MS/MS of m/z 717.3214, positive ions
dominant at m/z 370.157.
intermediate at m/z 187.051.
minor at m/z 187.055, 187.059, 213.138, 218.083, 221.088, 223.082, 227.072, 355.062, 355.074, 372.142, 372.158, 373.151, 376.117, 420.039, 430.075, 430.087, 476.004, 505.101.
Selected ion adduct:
[2M+Na]+
Deduce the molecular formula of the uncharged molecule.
C18H25N3O2S
Main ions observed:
187.051 C5H12N2NaO2S+
Structural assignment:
CCN(CC)S(=O)(=O)N1CC=C(c2c(C)[nH]c3ccccc23)CC1
MS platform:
Bruker timsTOF Pro 2
Energy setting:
40 eV
